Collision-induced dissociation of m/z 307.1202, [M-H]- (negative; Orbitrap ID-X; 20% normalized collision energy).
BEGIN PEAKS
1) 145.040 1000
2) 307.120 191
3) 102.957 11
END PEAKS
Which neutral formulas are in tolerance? C8H18FN8O2P (+0.1 ppm), C17H16N4O2 (+0.5 ppm), C10H16N10S (-1.7 ppm), C16H20O6 (+4.8 ppm), C15H21N2O3P (-4.9 ppm); 19 CHNOPSFCl formulas within 5 ppm
Empirical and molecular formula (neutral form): C17H16N4O2
Compound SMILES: O=C(NCCCn1cnc2ccccc2c1=O)c1ccncc1
